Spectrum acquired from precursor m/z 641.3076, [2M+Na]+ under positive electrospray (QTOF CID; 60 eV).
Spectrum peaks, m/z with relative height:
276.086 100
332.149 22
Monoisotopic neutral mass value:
309.1590
Suggest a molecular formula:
C17H19N5O
Which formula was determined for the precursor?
C34H38N10NaO2+
Tentative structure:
O=C(Nc1nc2ccccc2n1C(C)(C)C)c1ccnc(C)n1
